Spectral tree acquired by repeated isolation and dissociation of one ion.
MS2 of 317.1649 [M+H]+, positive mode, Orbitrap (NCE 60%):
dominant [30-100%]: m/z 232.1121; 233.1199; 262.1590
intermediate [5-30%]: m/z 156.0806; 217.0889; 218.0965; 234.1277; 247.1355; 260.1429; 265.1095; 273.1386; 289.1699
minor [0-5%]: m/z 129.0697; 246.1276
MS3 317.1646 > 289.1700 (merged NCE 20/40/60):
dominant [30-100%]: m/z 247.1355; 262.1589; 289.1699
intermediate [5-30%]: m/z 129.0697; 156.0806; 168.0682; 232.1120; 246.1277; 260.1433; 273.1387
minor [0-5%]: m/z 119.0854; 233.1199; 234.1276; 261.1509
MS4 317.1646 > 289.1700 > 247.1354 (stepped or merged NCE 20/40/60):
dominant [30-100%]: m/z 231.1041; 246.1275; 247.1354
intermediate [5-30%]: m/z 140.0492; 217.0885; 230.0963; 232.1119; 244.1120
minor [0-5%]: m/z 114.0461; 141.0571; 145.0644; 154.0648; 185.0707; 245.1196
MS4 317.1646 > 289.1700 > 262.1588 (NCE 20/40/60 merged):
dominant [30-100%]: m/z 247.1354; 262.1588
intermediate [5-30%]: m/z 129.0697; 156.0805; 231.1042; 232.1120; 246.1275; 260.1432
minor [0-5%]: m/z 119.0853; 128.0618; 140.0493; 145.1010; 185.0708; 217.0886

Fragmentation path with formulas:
C21H21N2O+ -(CO)-> C20H21N2+ -(C2H4N)-> C18H17N+
C21H21N2O+ -(CO)-> C20H21N2+ -(CHN)-> C19H20N+
FORMULA: C21H20N2O
SMILES: Cc1ccc(-c2cc(C(=O)NC3CC3)c3ccccc3n2)c(C)c1
